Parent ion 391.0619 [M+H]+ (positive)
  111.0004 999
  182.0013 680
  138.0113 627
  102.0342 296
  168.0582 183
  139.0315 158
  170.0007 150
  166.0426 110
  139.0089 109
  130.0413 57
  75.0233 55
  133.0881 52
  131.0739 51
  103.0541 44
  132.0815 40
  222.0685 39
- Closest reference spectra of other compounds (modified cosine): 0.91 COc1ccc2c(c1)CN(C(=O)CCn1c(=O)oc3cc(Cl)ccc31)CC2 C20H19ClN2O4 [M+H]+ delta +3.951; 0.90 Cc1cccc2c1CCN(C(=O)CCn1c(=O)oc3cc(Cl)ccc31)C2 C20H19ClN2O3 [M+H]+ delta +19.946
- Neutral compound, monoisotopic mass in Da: 390.0538
- Elemental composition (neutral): C19H16Cl2N2O3
- Going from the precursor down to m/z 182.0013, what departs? C11H12ClNO
- Identify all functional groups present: amide; benzene ring; aryl chloride
- Suggested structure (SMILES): O=C(CCn1c(=O)oc2cc(Cl)ccc21)N1CCc2ccc(Cl)cc2C1
- Which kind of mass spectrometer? Bruker timsTOF Pro 2
- Energy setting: 60 eV
- CCS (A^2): 194.6
